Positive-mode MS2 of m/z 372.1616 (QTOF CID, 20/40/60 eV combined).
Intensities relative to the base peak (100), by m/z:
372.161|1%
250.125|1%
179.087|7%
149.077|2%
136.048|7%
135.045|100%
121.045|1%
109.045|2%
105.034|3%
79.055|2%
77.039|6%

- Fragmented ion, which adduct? [M+H]+
- State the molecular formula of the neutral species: C21H22FNO4
- The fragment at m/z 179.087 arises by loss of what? C10H11NO3
- Substructure-indicative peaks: 109.045 = fluorobenzyl
- Rings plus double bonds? 11
- SMILES: O=C(N(C)Cc1ccc2c(c1)OCO2)C1(c2ccc(F)cc2)CCOCC1
- Compound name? N-[(1,3-dioxaindan-5-yl)methyl]-4-(4-fluorophenyl)-N-methyloxane-4-carboxamide
